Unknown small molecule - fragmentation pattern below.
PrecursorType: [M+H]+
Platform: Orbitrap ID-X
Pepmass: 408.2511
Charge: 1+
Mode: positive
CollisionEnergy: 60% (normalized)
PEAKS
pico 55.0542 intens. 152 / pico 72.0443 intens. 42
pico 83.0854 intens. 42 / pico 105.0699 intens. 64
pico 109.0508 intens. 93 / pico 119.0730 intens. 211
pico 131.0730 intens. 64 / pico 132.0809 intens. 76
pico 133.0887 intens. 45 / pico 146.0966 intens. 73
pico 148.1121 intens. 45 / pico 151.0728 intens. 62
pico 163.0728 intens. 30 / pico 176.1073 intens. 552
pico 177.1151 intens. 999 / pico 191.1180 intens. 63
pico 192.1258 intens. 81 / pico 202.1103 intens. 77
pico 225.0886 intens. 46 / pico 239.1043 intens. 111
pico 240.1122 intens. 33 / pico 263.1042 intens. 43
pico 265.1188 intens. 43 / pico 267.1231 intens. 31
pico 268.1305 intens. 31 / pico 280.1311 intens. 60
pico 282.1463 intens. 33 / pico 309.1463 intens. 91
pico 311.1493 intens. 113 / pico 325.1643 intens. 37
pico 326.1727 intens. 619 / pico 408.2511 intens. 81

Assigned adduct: [M+H]+. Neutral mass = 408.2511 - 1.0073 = 407.2438 Da.
A 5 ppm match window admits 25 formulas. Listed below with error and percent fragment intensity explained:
C24H32F3NO +0.6 ppm, 90%
C22H29N7O +1.1 ppm, 99%
C19H30FN7O2 -1.7 ppm, 68%
C20H34N5O2P -2.9 ppm, 66%
C21H33N3O5 +4.4 ppm, 69%
m/z 192.1258 cannot arise from C24H32F3NO, but from C22H29N7O it is readily C11H16N2O+.
Chosen: C22H29N7O. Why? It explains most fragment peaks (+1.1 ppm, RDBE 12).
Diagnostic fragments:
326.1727 C16H20N7O+, loss of C6H10
311.1493 C15H17N7O+, loss of C7H13
309.1463 C16H17N6O+, loss of C6H13N
239.1043 C12H11N6+, loss of C10H19NO
192.1258 C11H16N2O+, loss of C11H14N5
177.1151 C11H15NO+, loss of C11H15N6
176.1073 C11H14NO+, loss of C11H16N6
119.0730 C8H9N+, loss of C14H21N6O
55.0542 C4H7+, loss of C18H23N7O
Structure: Cc1cc(N2CCOCC2)ccc1Nc1nc(NC2CCCCC2)c2[nH]cnc2n1 (C22H29N7O).
Chemotaxonomic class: Morpholines
